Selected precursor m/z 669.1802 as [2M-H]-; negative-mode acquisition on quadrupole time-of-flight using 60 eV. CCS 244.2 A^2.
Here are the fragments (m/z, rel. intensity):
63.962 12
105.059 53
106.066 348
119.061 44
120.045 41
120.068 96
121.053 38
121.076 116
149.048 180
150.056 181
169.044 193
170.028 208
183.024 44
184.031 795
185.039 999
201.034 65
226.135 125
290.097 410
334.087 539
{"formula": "C15H17N3O4S", "smiles": "CN(c1ccc(C(=O)O)cc1)S(=O)(=O)c1cnc2n1CCCC2"}
